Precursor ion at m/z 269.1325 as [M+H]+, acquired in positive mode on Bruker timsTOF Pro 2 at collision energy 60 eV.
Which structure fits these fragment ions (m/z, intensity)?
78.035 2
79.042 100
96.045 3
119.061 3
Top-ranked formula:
C13H20N2O2S
Proposed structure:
CC(C)C(C)N(C1CC1)S(=O)(=O)c1cccnc1
Name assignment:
N-cyclopropyl-N-(3-methylbutan-2-yl)pyridine-3-sulfonamide
